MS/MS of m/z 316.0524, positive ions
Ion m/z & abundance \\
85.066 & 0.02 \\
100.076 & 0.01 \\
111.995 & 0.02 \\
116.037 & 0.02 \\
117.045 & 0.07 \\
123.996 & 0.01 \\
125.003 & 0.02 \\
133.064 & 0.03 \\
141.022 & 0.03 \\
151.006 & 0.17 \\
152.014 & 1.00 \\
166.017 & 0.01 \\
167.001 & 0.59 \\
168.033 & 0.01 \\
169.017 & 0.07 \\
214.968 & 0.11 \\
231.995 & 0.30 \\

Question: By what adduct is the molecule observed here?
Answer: [M+H]+
Question: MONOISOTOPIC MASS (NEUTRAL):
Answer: 315.0444
Question: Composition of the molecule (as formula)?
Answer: C12H14ClN3O3S
Question: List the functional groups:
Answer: methoxy, sulfonamide, pyridine, aryl chloride
Question: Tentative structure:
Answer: C=CC(COC)NS(=O)(=O)c1c[nH]c2ncc(Cl)cc12
Question: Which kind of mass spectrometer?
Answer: Bruker timsTOF Pro 2
Question: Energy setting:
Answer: 40 eV
Question: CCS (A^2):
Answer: 172.4
